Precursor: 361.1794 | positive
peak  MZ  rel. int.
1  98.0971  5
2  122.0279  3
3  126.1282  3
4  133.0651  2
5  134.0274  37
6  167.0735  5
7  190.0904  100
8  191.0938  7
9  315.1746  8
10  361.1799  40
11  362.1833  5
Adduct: [M+H]+
Formula: C16H28N2O5S
Fragments: 315.1746 C15H27N2O3S+, 190.0904 C8H16NO2S+, 134.0274 C4H8NO2S+, 126.1282 C8H16N+, 98.0971 C6H12N+
Neutral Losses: CH2O2 (formic acid (or H2O + CO)) to 315.1746
Smiles: CCCCC(C(=O)N1CC(C)C(C)(C(=O)O)C1)N1CCCS1(=O)=O
Instrument: Bruker timsTOF Pro 2
Collision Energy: stepped 20/40/60 eV
Ccs: 182.7
